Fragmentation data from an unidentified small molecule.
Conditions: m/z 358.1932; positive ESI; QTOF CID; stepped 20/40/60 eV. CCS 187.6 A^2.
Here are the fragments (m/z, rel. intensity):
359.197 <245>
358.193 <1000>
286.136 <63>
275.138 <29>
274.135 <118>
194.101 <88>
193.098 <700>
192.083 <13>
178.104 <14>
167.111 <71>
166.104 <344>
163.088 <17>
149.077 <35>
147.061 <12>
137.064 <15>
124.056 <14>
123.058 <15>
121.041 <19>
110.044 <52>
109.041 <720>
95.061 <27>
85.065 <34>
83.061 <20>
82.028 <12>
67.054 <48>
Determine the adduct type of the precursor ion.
[M+H]+
Empirical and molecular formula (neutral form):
C20H24FN3O2
Proposed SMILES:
Cc1c(C(=O)NC2(Cc3ccc(F)cc3)CC2)cnn1C1CCOCC1
